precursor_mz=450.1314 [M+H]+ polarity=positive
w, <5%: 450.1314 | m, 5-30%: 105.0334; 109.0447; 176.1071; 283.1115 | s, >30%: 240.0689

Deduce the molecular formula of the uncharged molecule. C21H24FN3O3S2. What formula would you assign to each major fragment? 240.0689 C11H14NO3S+; 109.0447 C7H6F+; 105.0334 C7H5O+. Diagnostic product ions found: 109.0447 = fluorobenzyl, 105.0334 = benzoyl. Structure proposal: CCN(CC)S(=O)(=O)c1ccc(C(=O)N2CCN=C2SCc2cccc(F)c2)cc1. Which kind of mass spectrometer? Orbitrap ID-X. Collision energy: NCE 30%.
